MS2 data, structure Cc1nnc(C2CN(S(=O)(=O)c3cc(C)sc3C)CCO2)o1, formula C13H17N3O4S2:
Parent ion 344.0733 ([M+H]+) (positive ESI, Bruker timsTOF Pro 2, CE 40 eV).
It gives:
- Big peaks (30-100%): 111.027 [C6H7S+] 127.022 174.989 [C6H7O2S2+]
- Mid-size peaks (5-30%): 67.054 77.039 113.022
- Small peaks (0-5%): 70.995 85.040 [C3H5N2O+] 117.001 138.066 [C6H8N3O+] 139.033 176.985
Ion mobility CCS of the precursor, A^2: 172.2
